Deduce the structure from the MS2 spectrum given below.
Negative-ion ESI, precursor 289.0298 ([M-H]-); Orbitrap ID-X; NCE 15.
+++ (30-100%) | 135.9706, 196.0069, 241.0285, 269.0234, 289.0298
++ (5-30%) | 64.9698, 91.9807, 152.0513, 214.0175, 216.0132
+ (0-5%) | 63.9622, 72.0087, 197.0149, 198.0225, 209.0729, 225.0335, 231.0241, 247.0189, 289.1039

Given [M-H]-, one obtains M = 289.0298 + 1.0073 = 290.0371 Da.
5 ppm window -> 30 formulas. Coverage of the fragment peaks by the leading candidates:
C8H13F3N2O2S2 +0.1 ppm, 95%
C6H16ClN4O3PS +0.5 ppm, 89%
C10H11FN2O5S -0.7 ppm, 100%
On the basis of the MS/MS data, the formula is C10H11FN2O5S (-0.7 ppm; 6 rings and double bonds).
The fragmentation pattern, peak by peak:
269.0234 C10H9N2O5S-, loss of hydrogen fluoride (FH)
241.0285 C9H9N2O4S-, loss of CHFO
216.0132 C8H7FNO3S-, loss of C2H3NO2
214.0175 C8H8NO4S-, loss of C2H2FNO
196.0069 C8H6NO3S-, loss of C2H4FNO2
152.0513 C8H7FNO-, loss of C2H3NO4S
135.9706 C2H2NO4S-, loss of C8H8FNO
91.9807 CH2NO2S-, loss of C9H8FNO3
64.9698 HO2S-, loss of C10H9FN2O3
Verdict: CC(=O)Nc1ccc(S(=O)(=O)NCC(=O)O)c(F)c1 (formula C10H11FN2O5S).
